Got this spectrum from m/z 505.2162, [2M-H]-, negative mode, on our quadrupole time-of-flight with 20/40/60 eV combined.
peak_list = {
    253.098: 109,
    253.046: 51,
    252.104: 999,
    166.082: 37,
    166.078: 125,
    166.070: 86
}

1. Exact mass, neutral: 253.1114
2. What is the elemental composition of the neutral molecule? C13H16FNO3
3. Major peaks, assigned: 252.104 C13H15FNO3-
4. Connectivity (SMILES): CCc1ccc(F)cc1C(=O)NC(C)CC(=O)O
